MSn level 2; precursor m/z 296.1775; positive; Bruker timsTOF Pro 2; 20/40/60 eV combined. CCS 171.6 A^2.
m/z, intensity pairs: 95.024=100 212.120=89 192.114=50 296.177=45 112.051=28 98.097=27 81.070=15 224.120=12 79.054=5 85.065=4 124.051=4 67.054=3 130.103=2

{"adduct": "[M+H]+", "neutral_mass": "295.1696", "precursor_ion": "C15H23FN3O2+", "fragments": "212.120 C10H15FN3O+, 192.114 C10H14N3O+, 95.024 C4H3N2O+", "formula": "C15H22FN3O2", "rdbe": "6", "groups": "amide, pyrazole", "smiles": "O=C(NC1CCCCC1F)c1ccnn1C1CCOCC1"}
